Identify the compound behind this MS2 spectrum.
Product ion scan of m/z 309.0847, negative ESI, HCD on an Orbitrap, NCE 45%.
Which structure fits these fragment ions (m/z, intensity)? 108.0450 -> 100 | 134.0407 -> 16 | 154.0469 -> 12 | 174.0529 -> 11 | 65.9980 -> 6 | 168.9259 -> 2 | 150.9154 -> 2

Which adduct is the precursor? [M-H]-. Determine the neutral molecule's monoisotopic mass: 310.0929. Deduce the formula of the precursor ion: C15H12F3N2O2-. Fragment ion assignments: 174.0529 C8H7F3N-; 154.0469 C8H6F2N-; 134.0407 C8H5FN-; 108.0450 C6H6NO-; 65.9980 C3NO-. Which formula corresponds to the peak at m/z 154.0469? C8H6F2N-. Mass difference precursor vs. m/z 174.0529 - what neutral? C7H5NO2. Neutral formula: C15H13F3N2O2. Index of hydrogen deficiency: 9. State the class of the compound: Trifluoromethylbenzenes. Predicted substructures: amide, nitrile, benzene ring, trifluoromethyl. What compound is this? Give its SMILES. Cc1cc(NC(=O)C(C#N)=C(O)C2CC2)ccc1C(F)(F)F. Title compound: Laflunimus.
